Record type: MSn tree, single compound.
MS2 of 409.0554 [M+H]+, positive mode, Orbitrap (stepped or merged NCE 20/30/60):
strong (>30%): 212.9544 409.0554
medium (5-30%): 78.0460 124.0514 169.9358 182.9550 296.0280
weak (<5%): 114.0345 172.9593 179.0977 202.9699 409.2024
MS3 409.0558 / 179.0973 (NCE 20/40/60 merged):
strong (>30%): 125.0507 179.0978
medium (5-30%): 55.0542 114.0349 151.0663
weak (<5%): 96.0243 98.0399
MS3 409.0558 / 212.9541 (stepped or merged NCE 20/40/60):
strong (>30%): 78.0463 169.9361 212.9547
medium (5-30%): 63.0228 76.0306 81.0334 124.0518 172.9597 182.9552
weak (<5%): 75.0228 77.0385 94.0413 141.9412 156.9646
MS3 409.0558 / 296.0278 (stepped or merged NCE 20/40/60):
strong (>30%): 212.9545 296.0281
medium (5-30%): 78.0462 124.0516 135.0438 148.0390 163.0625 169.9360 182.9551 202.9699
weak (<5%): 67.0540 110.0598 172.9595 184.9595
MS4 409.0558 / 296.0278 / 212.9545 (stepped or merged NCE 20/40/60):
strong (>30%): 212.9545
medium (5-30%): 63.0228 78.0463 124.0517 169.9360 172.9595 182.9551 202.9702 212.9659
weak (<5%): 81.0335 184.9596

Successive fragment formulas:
C18H19BrFN2O3+, minus C8H7BrO3 gives C10H12FN2+
C18H19BrFN2O3+, minus C10H13FN2O gives C8H6BrO2+
C18H19BrFN2O3+, minus C5H4FNO gives C13H15BrNO2+, minus C5H9N gives C8H6BrO2+
{"formula": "C18H18BrFN2O3", "smiles": "COc1ccc(Br)c(C(=O)N2CCC(COc3ccc(F)cn3)C2)c1"}
